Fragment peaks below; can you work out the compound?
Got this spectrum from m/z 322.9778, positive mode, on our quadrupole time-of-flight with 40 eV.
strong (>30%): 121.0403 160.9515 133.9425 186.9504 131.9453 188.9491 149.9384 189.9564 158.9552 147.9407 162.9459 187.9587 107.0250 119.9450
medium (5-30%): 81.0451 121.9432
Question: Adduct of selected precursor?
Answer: [M+H]+
Question: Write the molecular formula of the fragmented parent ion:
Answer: C11H8BrN4O3+
Question: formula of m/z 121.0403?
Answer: C6H5N2O+
Question: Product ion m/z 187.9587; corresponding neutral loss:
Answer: C6H3N2O2
Question: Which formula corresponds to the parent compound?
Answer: C11H7BrN4O3
Question: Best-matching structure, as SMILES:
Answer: O=c1c(Br)cncn1Cc1nc(-c2ccco2)no1
